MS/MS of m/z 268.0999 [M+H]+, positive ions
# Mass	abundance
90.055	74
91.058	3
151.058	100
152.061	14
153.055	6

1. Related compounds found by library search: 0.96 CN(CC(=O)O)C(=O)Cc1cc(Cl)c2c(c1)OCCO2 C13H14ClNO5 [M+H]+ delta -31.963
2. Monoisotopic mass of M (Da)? 267.0929
3. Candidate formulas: C13H17NO3S (-1.1 ppm), C10H15F2NO5 (+3.0 ppm), C10H19Cl2N3O (+7.9 ppm); 17 CHNOPSFCl formulas within 10 ppm
4. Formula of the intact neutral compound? C13H17NO3S
5. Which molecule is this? (2R)-2-{2-[(2,4-dimethylphenyl)sulfanyl]acetamido}propanoic acid
6. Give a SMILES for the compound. Cc1ccc(SCC(=O)NC(C)C(=O)O)c(C)c1
7. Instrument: Bruker timsTOF Pro 2
8. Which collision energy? 20 eV
9. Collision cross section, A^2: 161.5
